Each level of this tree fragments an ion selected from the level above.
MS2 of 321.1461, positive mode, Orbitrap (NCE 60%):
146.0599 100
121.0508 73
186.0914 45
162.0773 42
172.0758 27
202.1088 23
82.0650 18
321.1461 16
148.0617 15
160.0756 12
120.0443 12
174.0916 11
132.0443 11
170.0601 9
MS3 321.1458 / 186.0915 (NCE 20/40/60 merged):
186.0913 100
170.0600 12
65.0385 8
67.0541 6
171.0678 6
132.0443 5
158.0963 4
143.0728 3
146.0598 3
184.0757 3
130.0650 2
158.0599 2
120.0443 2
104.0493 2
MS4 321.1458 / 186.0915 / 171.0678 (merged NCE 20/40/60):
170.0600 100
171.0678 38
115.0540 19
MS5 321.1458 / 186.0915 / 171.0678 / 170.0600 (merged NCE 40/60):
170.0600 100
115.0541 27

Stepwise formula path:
C17H17N6O+, minus C5H5N5 gives C12H12NO+, minus CH3 gives C11H9NO+, minus H gives C11H8NO+
1. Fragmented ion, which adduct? [M+H]+
2. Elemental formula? C17H16N6O
3. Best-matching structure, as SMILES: c1ccc2oc(C3CCCN(c4ccc5nncn5n4)C3)nc2c1
